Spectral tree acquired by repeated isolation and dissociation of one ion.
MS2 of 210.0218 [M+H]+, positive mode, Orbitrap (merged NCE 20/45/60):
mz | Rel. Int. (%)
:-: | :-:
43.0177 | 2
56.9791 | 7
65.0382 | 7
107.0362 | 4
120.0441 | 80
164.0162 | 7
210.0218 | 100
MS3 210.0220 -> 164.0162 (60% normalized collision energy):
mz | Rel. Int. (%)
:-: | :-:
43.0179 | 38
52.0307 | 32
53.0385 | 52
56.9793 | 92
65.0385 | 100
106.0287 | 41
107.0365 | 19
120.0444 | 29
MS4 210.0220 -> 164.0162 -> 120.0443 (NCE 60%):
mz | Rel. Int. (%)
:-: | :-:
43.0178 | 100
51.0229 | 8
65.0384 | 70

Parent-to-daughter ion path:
C9H8NO3S+ -(CH2O2)-> C8H6NOS+ -(CS)-> C7H6NO+
1. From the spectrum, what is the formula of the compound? C9H7NO3S
2. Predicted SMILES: c1(C(=O)O)csc(-c2ccc(C)o2)n1
